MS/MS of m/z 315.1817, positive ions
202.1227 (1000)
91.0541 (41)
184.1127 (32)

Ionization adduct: [M+H]+. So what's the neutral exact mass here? 314.1743. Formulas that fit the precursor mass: C17H22N4O2 (+0.5 ppm), C13H27FO7 (+1.1 ppm), C10H22N10S (-1.7 ppm); 15 CHNOPSFCl formulas within 5 ppm. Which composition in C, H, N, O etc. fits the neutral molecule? C17H22N4O2. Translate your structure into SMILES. Cc1noc(CNC(=O)N2CCCCC2Cc2ccccc2)n1. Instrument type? Orbitrap ID-X. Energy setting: NCE 30%.
